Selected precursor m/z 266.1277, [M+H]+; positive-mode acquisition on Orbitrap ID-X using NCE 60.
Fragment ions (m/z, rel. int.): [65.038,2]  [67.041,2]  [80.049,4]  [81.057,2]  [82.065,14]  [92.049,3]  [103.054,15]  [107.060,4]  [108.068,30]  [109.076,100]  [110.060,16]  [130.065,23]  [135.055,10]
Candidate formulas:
C11H15F4N3 (+0.8 ppm), C8H19N5O3S (-1.6 ppm), C9H12FN9 (+1.7 ppm), C16H15N3O (-4.1 ppm), C10H20ClN3O3 (+4.2 ppm); 7 CHNOPSFCl formulas within 5 ppm
Molecular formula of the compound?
C16H15N3O
Identify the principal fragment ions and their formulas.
135.055 C7H7N2O+; 130.065 C9H8N+; 109.076 C6H9N2+; 108.068 C6H8N2+; 107.060 C6H7N2+; 103.054 C8H7+; 92.049 C6H6N+; 80.049 C5H6N+
Translate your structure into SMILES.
Cc1ccncc1NC(=O)C(C)c1cccc(C#N)c1
